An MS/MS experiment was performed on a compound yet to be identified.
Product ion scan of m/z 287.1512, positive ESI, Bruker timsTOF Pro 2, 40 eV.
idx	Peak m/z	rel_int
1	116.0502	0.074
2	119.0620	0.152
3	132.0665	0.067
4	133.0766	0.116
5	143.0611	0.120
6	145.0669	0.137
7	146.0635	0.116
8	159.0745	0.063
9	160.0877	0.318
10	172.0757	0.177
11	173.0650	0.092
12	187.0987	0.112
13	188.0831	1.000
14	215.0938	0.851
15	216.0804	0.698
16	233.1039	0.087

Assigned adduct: [M+H]+. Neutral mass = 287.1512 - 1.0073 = 286.1439 Da.
We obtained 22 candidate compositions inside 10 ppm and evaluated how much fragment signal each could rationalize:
C7H20ClFN8O +2.3 ppm, 54%
C13H23N2O3P -2.5 ppm, 69%
C15H18N4O2 +3.3 ppm, 75%
C10H19ClN8 +6.3 ppm, 56%
C8H15FN10O +8.7 ppm, 76%
Parsimony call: C15H18N4O2 (+3.3 ppm, RDBE 9) beats C8H15FN10O, which covers the fragments equally but needs more heteroatom kinds.
Subformula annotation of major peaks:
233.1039 C11H13N4O2+, loss of C4H6
215.0938 C11H11N4O+, loss of C4H8O
188.0831 C10H10N3O+, loss of C5H9NO
187.0987 C10H11N4+, loss of C5H8O2
160.0877 C9H10N3+, loss of C6H9NO2
These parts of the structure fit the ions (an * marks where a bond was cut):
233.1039 *NC(=O)c1cc(C2CC2)nc2c1c(=O)[nH]n2C
188.0831 *c1cc(C2CC2)nc2c1c(=O)[nH]n2C
Compound: Cn1[nH]c(=O)c2c(C(=O)NCC3CC3)cc(C3CC3)nc21; Formula: C15H18N4O2
